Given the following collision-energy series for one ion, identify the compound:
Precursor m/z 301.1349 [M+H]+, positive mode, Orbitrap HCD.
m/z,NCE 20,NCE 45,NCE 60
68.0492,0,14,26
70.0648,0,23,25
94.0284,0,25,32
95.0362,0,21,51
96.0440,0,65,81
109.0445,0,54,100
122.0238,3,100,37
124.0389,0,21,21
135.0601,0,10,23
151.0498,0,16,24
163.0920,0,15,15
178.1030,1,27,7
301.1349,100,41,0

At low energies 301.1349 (C17H18FN2O2+) dominates the spectrum; 109.0445 (C7H6F+) does so at high energies.
1. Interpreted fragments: 178.1030 C11H13FN+; 163.0920 C11H12F+; 151.0498 C7H7N2O2+; 135.0601 C9H8F+; 124.0389 C6H6NO2+; 122.0238 C6H4NO2+; 109.0445 C7H6F+; 96.0440 C5H6NO+
2. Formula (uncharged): C17H17FN2O2
3. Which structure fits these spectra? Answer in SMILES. O=C(c1cc[nH]c(=O)c1)N1CCC(Cc2ccc(F)cc2)C1
